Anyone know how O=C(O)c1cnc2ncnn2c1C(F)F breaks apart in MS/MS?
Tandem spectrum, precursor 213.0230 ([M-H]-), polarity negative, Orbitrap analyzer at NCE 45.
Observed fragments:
strong (>30%): 89.9981 106.0281 134.0230 137.0152 137.0266 149.0263 213.0224
medium (5-30%): 165.0213
